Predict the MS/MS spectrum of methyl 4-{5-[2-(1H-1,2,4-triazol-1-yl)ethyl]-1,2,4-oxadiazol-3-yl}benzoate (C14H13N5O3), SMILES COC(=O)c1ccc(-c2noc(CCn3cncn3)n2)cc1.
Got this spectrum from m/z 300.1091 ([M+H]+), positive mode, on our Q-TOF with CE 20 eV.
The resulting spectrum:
strong (>30%): 124.051 203.046 [C10H7N2O3+] 231.077 [C12H11N2O3+] 300.109 [C14H14N5O3+]
medium (5-30%): 70.040 [C2H4N3+] 145.040 [C8H5N2O+] 189.066 [C10H9N2O2+] 268.083 [C13H10N5O2+]
weak (<5%): 177.067 [C9H9N2O2+] 229.072 246.099
CCS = 179.6
